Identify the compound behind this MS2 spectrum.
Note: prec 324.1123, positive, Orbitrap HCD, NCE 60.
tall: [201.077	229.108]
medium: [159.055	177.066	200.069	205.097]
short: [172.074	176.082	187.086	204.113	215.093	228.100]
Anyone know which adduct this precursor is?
[M+H]+
Q: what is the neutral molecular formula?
C13H17N5O3S
Structure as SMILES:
CCOc1ccc2nc(NC(N)=NS(C)(=O)=O)nc(C)c2c1
